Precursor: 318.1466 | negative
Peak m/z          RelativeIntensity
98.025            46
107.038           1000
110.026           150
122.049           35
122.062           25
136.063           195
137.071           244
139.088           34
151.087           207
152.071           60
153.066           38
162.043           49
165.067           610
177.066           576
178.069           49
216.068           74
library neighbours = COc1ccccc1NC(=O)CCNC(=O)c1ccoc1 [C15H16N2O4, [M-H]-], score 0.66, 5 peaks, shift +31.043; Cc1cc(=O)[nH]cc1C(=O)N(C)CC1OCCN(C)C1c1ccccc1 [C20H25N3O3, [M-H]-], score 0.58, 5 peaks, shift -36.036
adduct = [M-H]-
candidate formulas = C16H21N3O4 (+2.1 ppm), C14H26NO5P (-3.1 ppm), C15H26ClNO4 (-3.6 ppm), C11H22ClN7O2 (+4.8 ppm), C10H22N7O3P (+5.3 ppm); 30 CHNOPSFCl formulas within 10 ppm
formula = C16H21N3O4
smiles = COc1ccccc1N1CC(C(=O)NC(C)(C)C(N)=O)CC1=O
instrument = Bruker timsTOF Pro 2
collision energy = 40 eV
ccs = 179.4
